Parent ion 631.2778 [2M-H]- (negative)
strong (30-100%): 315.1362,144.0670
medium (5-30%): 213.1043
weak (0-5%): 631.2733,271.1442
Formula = C17H20N2O4
Rdbe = 9
Smiles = O=C(O)CC1COCCN1C(=O)CCc1ccc2[nH]ccc2c1
Instrument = Bruker timsTOF Pro 2
Collision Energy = stepped 20/40/60 eV
Ccs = 243.5
